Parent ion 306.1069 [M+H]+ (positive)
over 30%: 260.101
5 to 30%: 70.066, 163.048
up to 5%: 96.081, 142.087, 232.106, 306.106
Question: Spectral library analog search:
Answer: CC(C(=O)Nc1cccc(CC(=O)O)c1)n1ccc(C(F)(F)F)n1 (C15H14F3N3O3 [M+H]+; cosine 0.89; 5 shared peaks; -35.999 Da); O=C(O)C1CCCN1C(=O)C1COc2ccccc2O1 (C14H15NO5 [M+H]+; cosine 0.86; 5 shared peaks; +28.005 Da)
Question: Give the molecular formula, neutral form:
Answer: C12H14F3N3O3
Question: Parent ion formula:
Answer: C12H15F3N3O3+
Question: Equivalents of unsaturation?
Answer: 6
Question: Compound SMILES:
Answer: OC(=O)C1CCCN1C(=O)C(C)n1ccc(C(F)(F)F)n1
Question: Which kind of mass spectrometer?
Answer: Bruker timsTOF Pro 2
Question: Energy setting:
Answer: 20 eV
Question: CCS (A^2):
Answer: 162.5
